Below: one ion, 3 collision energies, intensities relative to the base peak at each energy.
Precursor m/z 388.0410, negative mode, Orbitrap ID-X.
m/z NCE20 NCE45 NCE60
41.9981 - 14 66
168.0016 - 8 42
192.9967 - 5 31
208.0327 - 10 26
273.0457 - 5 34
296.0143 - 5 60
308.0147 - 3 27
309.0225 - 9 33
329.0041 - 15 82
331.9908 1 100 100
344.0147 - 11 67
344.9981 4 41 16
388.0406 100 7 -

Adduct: [M-H]-
Formula: C19H14Cl2FN3O
Smiles: CC1Cc2c([nH]c3cc(Cl)c(F)cc23)C2(N1)C(=O)Nc1ccc(Cl)cc12
Name: Cipargamin
